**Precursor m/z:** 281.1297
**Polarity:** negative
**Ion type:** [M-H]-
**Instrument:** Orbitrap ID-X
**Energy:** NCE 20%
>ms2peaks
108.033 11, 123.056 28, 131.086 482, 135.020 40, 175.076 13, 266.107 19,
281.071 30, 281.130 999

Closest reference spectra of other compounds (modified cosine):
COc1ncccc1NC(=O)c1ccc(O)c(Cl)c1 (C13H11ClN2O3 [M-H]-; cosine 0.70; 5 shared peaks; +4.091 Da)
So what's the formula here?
C17H18N2O2
Predicted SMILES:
COc1ccc(NC(=O)C(c2ccccc2)C2CC2)cn1
